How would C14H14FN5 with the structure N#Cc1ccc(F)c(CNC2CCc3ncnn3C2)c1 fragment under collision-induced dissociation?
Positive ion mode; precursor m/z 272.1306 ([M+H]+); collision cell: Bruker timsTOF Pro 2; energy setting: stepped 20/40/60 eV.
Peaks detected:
Masse 78.0340, Int. 3
Masse 84.0557, Int. 4
Masse 96.0558, Int. 22
Masse 107.0293, Int. 22
Masse 122.0714, Int. 37
Masse 134.0404, Int. 100
Masse 189.0823, Int. 19
Masse 272.1311, Int. 88
